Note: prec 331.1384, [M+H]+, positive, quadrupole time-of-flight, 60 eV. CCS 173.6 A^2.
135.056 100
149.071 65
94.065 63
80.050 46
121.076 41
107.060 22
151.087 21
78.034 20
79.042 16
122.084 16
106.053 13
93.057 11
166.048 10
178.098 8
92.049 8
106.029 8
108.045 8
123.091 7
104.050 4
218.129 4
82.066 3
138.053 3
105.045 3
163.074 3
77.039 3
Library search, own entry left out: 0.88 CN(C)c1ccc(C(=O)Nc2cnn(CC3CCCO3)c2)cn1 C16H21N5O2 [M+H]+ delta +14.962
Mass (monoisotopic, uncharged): 330.1304
What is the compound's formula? C14H17F3N4O2
Neutral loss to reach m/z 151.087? C6H7F3N2O
What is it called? (3S,4S)-1-[6-(dimethylamino)pyridine-3-carbonyl]-4-(trifluoromethyl)pyrrolidine-3-carboxamide
Resolved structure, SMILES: CN(C)c1ccc(C(=O)N2CC(C(N)=O)C(C(F)(F)F)C2)cn1
